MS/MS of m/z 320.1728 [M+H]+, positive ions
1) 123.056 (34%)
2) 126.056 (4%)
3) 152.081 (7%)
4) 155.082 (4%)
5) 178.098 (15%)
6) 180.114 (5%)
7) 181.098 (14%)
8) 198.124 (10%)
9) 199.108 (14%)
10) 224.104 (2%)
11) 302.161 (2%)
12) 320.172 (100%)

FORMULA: C15H21N5O3
GROUPS: amide, lactam, imidazole
NAME: 1-[1-(2,5-dimethyl-1H-imidazole-4-carbonyl)azetidin-3-yl]-N-methyl-5-oxopyrrolidine-3-carboxamide
SMILES: CNC(=O)C1CC(=O)N(C2CN(C(=O)c3nc(C)[nH]c3C)C2)C1
INSTRUMENT: Bruker timsTOF Pro 2
COLLISION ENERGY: 20 eV
CCS: 173.9
